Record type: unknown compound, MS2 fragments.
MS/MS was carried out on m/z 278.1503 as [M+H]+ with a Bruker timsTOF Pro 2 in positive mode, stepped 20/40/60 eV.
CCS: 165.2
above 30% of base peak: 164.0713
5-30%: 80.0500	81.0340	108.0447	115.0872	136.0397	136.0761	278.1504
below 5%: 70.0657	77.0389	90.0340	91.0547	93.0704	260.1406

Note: [M+H]+ assumed; M = 278.1503 - 1.0073 = 277.1430 Da.
Of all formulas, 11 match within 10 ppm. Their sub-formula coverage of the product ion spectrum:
C14H19N3O3 +1.4 ppm, 100%
C9H20ClN7O +4.5 ppm, 78%
C8H20N7O2P +5.1 ppm, 88%
C14H19N3O3 was retained as the molecular formula: +1.4 ppm, RDBE 7, best fragment agreement.
Interpretation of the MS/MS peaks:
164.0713 C9H10NO2+, loss of C5H10N2O
136.0761 C8H10NO+, loss of C6H10N2O2
136.0397 C7H6NO2+, loss of C7H14N2O
115.0872 C5H11N2O+, loss of C9H9NO2
108.0447 C6H6NO+, loss of C8H14N2O2
81.0340 C5H5O+, loss of C9H15N3O2
80.0500 C5H6N+, loss of C9H14N2O3
Matched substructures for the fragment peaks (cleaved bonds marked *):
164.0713 *C(=O)Cc1cccc(OCC)n1
136.0761 *Cc1cccc(OCC)n1
136.0397 *Oc1cccc(CC(*)=O)n1
115.0872 *NC1CCCNC1=O
Result: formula C14H19N3O3, SMILES CCOc1cccc(CC(=O)NC2CCCNC2=O)n1
